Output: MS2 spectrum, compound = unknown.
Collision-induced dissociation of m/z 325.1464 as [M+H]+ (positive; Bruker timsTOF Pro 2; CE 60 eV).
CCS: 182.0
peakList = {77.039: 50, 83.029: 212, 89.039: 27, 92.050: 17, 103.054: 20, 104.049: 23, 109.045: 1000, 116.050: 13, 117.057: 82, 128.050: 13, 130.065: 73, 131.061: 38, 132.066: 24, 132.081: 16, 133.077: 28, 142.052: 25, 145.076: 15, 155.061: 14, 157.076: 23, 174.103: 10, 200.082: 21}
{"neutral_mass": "324.1386", "precursor_ion": "C18H18FN4O+", "fragments": "131.061 C8H7N2+, 109.045 C7H6F+, 77.039 C6H5+", "diagnostic_ions": "109.045 = fluorobenzyl; 77.039 = phenyl", "formula": "C18H17FN4O", "rdbe": "12", "groups": "urea; benzene ring; pyrazole; aryl fluoride", "smiles": "Cc1cc(NC(=O)NCc2ccc(F)cc2)nn1-c1ccccc1"}
